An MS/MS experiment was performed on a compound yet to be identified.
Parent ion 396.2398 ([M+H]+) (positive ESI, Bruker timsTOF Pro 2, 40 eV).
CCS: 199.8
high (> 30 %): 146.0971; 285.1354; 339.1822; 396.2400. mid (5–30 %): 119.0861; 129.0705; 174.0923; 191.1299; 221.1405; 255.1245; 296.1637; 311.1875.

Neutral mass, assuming [M+H]+: 396.2398 - 1.0073 = 395.2325 Da.
formula_candidates=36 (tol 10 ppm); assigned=C22H29N5O2; error=+1.0 ppm; rdbe=11
Formulas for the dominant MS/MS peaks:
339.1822 C19H23N4O2+, loss of C3H7N
311.1875 C18H23N4O+, loss of C4H7NO
255.1245 C14H15N4O+, loss of C8H15NO
221.1405 C11H17N4O+, loss of C11H13NO
191.1299 C10H15N4+, loss of C12H15NO2
174.0923 C11H12NO+, loss of C11H18N4O
146.0971 C10H12N+, loss of C12H18N4O2
Fragment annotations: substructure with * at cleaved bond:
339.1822 *C(=O)c1ccc(CN(C)c2cc(N3CCCC(CO)C3)ncn2)cc1
311.1875 *c1ccc(CN(C)c2cc(N3CCCC(CO)C3)ncn2)cc1
221.1405 *N(C)c1cc(N2CCCC(CO)C2)ncn1
191.1299 *C1CCCN(c2cc(N(*)C)ncn2)C1
In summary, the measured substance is O=C(NC1CC1)c1ccc(CN(C)c2cc(N3CCCC(CO)C3)ncn2)cc1, of composition C22H29N5O2.
